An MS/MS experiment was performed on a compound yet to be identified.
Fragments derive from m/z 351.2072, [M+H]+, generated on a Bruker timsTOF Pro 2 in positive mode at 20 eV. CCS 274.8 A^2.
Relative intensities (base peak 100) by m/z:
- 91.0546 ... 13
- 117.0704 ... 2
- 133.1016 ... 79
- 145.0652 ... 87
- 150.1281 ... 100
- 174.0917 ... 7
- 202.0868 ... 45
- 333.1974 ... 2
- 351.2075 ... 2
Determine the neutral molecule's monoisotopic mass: 350.1994. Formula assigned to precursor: C22H27N2O2+. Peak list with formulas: 202.0868 C12H12NO2+, 174.0917 C11H12NO+, 150.1281 C10H16N+, 145.0652 C10H9O+, 133.1016 C10H13+, 91.0546 C7H7+. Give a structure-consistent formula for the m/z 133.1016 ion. C10H13+. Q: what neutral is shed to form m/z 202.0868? C10H15N. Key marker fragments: 91.0546 = benzyl/tropylium. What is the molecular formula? C22H26N2O2. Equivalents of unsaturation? 11. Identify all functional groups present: amide; benzene ring. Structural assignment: CC(NC(=O)CNC(=O)c1ccc2c(c1)CCC2)C(C)c1ccccc1.
